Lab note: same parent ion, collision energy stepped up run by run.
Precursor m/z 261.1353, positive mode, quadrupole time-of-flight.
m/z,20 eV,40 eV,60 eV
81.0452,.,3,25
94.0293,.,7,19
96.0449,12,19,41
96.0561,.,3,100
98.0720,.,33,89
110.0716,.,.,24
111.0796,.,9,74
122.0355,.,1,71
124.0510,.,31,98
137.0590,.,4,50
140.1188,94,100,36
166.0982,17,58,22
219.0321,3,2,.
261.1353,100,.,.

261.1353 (C13H17N4O2+) is most intense at low collision energy but is overtaken by 96.0561 (C4H6N3+) at high collision energy.
- Ionized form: [M+H]+
- What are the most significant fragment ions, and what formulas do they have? 166.0982 C8H12N3O+, 140.1188 C7H14N3+, 124.0510 C5H6N3O+, 122.0355 C5H4N3O+, 110.0716 C5H8N3+, 98.0720 C4H8N3+, 96.0561 C4H6N3+, 96.0449 C5H6NO+
- Formula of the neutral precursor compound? C13H16N4O2
- Structural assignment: CCCc1cc(NC(=O)c2ncccc2O)n(C)n1
